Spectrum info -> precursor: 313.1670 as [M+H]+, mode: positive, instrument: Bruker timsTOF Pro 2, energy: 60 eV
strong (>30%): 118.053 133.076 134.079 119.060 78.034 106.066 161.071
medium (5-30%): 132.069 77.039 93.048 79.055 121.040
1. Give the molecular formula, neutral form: C17H20N4O2
2. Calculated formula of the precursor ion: C17H21N4O2+
3. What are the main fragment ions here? 133.076 C8H9N2+; 119.060 C7H7N2+; 118.053 C7H6N2+
4. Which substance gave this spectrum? N-cyclopropyl-5-[2-(3-methyl-1,2-oxazol-5-yl)pyrrolidine-1-carbonyl]pyridin-2-amine
5. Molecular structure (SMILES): Cc1cc(C2CCCN2C(=O)c2ccc(NC3CC3)nc2)on1
